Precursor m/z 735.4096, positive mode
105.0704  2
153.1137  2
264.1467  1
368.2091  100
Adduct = [2M+H]+
Formula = C20H25N5O2
Fragments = 368.2091 C20H26N5O2+
Smiles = Cc1ccc(CN2C(=O)CCC2C(=O)NCc2nnc3n2CCCC3)cc1
Instrument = Bruker timsTOF Pro 2
Collision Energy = 40 eV
Ccs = 268.9
